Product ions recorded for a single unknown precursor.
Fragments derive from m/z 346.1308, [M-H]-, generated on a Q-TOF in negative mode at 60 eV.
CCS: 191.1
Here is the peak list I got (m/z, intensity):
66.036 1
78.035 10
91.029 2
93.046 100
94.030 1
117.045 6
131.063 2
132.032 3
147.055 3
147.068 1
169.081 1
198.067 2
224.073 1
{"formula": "C19H17N5O2", "smiles": "CCc1c(C(=O)Nc2ccc3nc(C)oc3c2)cnn1-c1ccccn1"}
